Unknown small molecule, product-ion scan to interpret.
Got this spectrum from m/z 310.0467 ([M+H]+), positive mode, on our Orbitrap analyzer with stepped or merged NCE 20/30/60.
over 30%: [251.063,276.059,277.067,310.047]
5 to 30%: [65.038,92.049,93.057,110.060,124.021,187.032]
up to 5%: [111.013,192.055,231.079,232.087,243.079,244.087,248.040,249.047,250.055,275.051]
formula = C16H11N3S2
groups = nitrile, thioether, pyridine, thiophene
smiles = N#Cc1ccc(-c2cccs2)nc1SCc1ccccn1
name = 2-[(2-pyridinylmethyl)sulfanyl]-6-(2-thienyl)nicotinonitrile
